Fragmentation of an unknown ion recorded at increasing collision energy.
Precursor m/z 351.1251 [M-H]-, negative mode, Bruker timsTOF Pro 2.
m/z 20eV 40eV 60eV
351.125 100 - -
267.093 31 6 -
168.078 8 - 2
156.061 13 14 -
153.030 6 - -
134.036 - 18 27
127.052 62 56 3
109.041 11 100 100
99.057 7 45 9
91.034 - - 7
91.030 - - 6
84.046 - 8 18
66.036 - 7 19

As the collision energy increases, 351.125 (C14H19N6O3S-) gives way to 109.041 (C5H5N2O-) as the dominant ion.
Which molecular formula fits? C14H20N6O3S
Annotation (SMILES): CCCCc1nnc(NC(=O)N2CC(O)CC2c2nc(C)no2)s1
